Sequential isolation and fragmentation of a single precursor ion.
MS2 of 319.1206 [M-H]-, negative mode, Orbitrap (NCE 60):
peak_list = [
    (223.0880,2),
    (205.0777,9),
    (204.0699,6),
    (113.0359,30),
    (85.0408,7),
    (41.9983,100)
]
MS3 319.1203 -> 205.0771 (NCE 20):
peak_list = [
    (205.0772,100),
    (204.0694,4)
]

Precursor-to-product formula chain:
C18H15N4O2- -(C4H6N2O2)-> C14H9N2-
Elemental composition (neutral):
C18H16N4O2
What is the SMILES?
c1ccc(-c2cc(C(=O)NCC(=O)NC)c3ccccc3n2)nc1
